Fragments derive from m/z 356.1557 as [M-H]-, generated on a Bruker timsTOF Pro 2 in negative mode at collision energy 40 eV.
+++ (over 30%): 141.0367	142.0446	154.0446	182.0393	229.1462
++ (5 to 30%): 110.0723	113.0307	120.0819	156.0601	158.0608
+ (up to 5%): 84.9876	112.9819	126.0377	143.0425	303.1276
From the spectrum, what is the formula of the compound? C18H23N5OS
Which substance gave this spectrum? N-(2-cyanoethyl)-N-(3,5-dimethylphenyl)-2-[(5-propyl-4H-1,2,4-triazol-3-yl)sulfanyl]acetamide
Elucidated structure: CCCc1nnc(SCC(=O)N(CCC#N)c2cc(C)cc(C)c2)[nH]1
